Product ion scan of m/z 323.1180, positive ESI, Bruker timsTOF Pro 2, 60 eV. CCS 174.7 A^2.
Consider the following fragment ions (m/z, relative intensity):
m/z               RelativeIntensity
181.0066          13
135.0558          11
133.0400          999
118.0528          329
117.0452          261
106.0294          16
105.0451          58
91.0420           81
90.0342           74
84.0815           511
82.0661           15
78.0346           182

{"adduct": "[M+H]+", "neutral_mass": "322.1100", "precursor_ion": "C14H19N4O3S+", "fragments": "118.0528 C7H6N2+, 117.0452 C7H5N2+, 91.0420 C6H5N+, 84.0815 C5H10N+, 78.0346 C5H4N+", "formula": "C14H18N4O3S", "groups": "amide, sulfonamide, pyridine, piperidine", "smiles": "CNC(=O)C1CCCCN1S(=O)(=O)c1c[nH]c2ncccc12"}
